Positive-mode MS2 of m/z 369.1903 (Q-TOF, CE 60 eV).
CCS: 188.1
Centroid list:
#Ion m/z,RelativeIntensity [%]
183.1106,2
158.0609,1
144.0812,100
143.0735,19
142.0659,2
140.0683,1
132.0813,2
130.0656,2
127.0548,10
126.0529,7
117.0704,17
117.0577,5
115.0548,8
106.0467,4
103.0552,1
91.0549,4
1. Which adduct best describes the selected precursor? [M+H]+
2. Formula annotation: C18H23F3N4O
3. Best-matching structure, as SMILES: CC1CN(C(=O)NCCc2cc3ccccc3[nH]2)CCN1CC(F)(F)F
4. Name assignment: N-[2-(1H-indol-2-yl)ethyl]-3-methyl-4-(2,2,2-trifluoroethyl)piperazine-1-carboxamide
